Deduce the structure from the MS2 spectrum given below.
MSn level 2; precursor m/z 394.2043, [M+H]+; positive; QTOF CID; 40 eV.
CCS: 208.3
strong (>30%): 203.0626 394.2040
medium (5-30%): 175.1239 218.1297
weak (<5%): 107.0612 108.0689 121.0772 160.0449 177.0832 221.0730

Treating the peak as [M+H]+ leaves a neutral of 394.2043 - 1.0073 = 393.1970 Da.
Neutral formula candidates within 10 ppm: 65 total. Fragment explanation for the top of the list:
C22H24FN5O +1.4 ppm, 100%
C19H25F2N5O2 -1.5 ppm, 100%
C20H29FN3O2P -2.8 ppm, 100%
C21H29ClFN3O -3.3 ppm, 100%
C16H26F3N5O3 -4.5 ppm, 100%
Tie-break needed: C22H24FN5O = C19H25F2N5O2 on fragment coverage. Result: C22H24FN5O (+1.4 ppm, RDBE 13).
Observed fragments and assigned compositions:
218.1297 C12H16N3O+, loss of C10H9FN2
203.0626 C11H8FN2O+, loss of C11H17N3
The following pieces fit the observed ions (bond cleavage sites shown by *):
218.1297 *C(=O)NCC1CCN(c2ccncc2)CC1
203.0626 *C(=O)c1cc(C)n(-c2ccc(F)cc2)n1
Record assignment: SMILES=Cc1cc(C(=O)NCC2CCN(c3ccncc3)CC2)nn1-c1ccc(F)cc1; formula=C22H24FN5O
